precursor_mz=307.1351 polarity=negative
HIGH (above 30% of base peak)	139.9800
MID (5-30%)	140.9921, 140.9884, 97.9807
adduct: [M-H]-
formula: C13H20N6OS
smiles: Cc1nn2c(SCCC3CCCCN3C)nnc2nc1O
instrument: Bruker timsTOF Pro 2
collision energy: 60 eV
ccs: 236.8
